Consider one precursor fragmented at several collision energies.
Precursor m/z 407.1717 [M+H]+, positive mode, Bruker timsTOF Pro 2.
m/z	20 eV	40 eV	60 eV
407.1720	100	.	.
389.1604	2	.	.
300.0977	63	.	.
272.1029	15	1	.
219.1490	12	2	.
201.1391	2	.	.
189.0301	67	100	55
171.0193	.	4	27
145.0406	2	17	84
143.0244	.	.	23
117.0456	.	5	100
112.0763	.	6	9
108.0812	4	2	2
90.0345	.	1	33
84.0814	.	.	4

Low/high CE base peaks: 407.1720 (C22H23N4O4+) / 117.0456 (C7H5N2+).
1. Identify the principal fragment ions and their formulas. 300.0977 C15H14N3O4+, 272.1029 C14H14N3O3+, 219.1490 C13H19N2O+, 189.0301 C9H5N2O3+, 171.0193 C9H3N2O2+, 145.0406 C8H5N2O+, 143.0244 C8H3N2O+, 117.0456 C7H5N2+
2. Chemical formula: C22H22N4O4
3. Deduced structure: C1(C(=O)N(C)c2ccccc2)CCN(C(=O)c2ccc3[nH]nc(C(=O)O)c3c2)CC1
